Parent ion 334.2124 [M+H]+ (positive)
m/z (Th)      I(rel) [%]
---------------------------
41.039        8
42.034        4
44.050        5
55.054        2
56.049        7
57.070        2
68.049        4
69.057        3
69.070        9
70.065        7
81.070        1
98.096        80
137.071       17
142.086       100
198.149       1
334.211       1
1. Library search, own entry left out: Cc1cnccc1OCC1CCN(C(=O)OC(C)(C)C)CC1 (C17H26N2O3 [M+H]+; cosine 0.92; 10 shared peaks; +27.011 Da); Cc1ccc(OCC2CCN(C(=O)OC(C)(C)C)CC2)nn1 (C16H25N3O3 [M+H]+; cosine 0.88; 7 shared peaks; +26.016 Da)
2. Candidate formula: C18H27N3O3
3. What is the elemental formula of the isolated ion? C18H28N3O3+
4. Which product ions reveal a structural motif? 57.070 = butyl cation
5. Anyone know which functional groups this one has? carbamate; piperidine
6. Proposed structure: CC(C)(C)OC(=O)N1CCC(COc2cc3c(nn2)CCC3)CC1
7. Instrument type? Orbitrap ID-X, MSn scans merged into one pseudo-MS2
8. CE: merged NCE 15/20/40/60
